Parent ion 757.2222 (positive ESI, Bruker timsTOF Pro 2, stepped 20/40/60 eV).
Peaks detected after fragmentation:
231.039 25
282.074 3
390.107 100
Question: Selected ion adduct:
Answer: [2M+Na]+
Question: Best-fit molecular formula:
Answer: C19H17N3O5
Question: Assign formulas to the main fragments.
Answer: 390.107 C19H17N3NaO5+
